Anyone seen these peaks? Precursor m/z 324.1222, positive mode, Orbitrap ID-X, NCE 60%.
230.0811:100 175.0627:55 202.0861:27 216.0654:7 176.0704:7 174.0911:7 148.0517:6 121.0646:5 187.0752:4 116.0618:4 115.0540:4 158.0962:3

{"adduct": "[M+H]+", "formula": "C19H17NO4", "precursor_ion": "C19H18NO4+", "smiles": "Cc1cc(=O)oc2cc(NC(=O)C(C)Oc3ccccc3)ccc12"}
